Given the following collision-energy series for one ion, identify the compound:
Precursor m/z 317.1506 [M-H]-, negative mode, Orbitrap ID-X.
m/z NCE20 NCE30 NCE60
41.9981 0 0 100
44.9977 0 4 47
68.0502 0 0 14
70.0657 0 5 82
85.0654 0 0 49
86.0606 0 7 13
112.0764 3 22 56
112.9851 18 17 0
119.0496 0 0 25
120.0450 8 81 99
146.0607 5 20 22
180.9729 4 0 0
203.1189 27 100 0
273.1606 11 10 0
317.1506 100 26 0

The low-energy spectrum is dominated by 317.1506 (C17H21N2O4-), the high-energy spectrum by 41.9981 (CNO-).
Q: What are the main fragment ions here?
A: 273.1606 C16H21N2O2-, 203.1189 C12H15N2O-, 146.0607 C9H8NO-, 120.0450 C7H6NO-, 112.0764 C6H10NO-, 86.0606 C4H8NO-, 85.0654 C5H9O-, 70.0657 C4H8N-
Q: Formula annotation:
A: C17H22N2O4
Q: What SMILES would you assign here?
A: CC(C)C(=O)N1CCCN(C(=O)c2cccc(C(=O)O)c2)CC1
Q: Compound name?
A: 3-[4-(2-methylpropanoyl)-1,4-diazepane-1-carbonyl]benzoic acid
